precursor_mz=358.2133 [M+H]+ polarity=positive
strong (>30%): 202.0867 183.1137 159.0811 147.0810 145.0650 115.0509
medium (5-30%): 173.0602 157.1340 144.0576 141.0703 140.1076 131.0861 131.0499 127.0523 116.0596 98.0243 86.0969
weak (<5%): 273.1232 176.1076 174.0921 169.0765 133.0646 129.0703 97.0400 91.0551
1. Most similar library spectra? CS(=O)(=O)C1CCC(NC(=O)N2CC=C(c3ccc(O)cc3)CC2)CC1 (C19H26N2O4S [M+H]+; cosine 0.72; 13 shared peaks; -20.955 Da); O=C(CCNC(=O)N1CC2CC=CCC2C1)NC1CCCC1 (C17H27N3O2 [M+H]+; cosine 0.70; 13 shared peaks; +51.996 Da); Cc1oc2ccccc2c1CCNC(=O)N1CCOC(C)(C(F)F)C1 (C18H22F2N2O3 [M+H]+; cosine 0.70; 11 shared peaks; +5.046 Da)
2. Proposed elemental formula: C20H27N3O3
3. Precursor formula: C20H28N3O3+
4. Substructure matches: amide; phenol; urea; benzene ring
5. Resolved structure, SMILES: O=C(CCNC(=O)N1CC=C(c2ccc(O)cc2)CC1)NC1CCCC1
6. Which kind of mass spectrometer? Bruker timsTOF Pro 2
7. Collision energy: 40 eV
8. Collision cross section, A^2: 201.2
